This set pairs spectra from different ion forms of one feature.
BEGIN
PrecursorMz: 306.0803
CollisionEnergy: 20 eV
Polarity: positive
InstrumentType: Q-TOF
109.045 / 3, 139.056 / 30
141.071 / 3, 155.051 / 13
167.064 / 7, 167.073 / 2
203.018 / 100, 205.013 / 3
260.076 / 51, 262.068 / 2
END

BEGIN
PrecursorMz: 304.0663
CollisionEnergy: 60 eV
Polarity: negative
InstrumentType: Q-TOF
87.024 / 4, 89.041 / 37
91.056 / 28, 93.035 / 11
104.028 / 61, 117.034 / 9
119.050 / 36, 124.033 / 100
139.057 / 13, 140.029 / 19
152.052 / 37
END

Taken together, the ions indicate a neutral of 305.0730 from 306.0803 as [M+H]+, 305.0736 from 304.0663 as [M-H]-.
Q: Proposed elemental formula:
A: C12H16FNO5S
Q: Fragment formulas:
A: from the [M-H]- precursor, 139.057 C8H8FO-, 124.033 C7H5FO-, 119.050 C8H7O-, 117.034 C8H5O-, 87.024 C7H3-
Q: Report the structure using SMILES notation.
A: c1(F)c(OC)ccc(S(=O)(=O)N(C)C(C)C(=O)O)c1C
